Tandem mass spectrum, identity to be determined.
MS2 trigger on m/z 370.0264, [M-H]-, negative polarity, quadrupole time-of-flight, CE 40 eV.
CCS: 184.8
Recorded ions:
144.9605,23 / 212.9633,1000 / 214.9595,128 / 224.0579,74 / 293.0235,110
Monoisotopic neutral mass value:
371.0341
Formula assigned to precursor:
C17H10Cl2N5O-
Fragmentation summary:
293.0235 C15H6ClN4O-; 224.0579 C11H6N5O-
Fragment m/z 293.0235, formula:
C15H6ClN4O-
m/z 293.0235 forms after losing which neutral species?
C2H4ClN
Predicted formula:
C17H11Cl2N5O
DBE:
14
Groups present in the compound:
amide; nitrile; benzene ring; aryl chloride
Structure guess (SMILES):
Cc1nc(NC(=O)c2ccc(Cl)cc2Cl)n(-c2ccc(C#N)cc2)n1
